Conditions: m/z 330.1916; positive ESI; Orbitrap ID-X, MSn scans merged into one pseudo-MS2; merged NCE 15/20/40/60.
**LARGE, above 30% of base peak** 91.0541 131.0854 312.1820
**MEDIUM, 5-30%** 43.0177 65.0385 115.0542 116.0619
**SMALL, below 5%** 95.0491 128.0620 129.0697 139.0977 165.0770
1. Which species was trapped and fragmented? [M+H]+
2. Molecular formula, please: C17H23N5O2
3. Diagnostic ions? 91.0541 = benzyl/tropylium
4. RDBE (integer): 9
5. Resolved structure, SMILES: Cc1nc2n(n1)CCN(C(=O)NCc1ccc(C(C)(C)O)cc1)C2
